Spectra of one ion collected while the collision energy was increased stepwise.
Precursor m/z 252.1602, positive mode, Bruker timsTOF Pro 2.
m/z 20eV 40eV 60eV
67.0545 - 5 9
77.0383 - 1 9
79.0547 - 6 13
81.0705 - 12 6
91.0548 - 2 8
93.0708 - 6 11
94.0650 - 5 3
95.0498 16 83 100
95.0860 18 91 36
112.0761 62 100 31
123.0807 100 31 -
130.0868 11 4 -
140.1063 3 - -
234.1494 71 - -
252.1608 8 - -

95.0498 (C6H7O+) becomes the base peak at high energy, while 123.0807 (C8H11O+) holds that role at low energy.
Q: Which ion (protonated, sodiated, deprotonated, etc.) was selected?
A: [M+H]+
Q: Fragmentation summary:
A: 234.1494 C14H20NO2+; 130.0868 C6H12NO2+; 123.0807 C8H11O+; 112.0761 C6H10NO+; 95.0860 C7H11+; 95.0498 C6H7O+; 93.0708 C7H9+; 81.0705 C6H9+
Q: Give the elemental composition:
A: C14H21NO3
Q: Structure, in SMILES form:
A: O=C(CC1=CCCCC1)NC1CCCC1C(=O)O
